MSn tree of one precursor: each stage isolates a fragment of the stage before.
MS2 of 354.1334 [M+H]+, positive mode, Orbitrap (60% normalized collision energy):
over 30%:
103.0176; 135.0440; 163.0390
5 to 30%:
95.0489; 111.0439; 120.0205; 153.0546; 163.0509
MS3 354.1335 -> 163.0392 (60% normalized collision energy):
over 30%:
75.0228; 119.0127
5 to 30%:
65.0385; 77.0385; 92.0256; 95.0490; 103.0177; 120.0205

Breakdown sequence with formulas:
C20H20NO5+ -(C11H13NO2)-> C9H7O3+
- From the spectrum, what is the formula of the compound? C20H19NO5
- Give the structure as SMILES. COC(=O)c1ccc(C(=O)NCC#CCOc2ccccc2OC)cc1
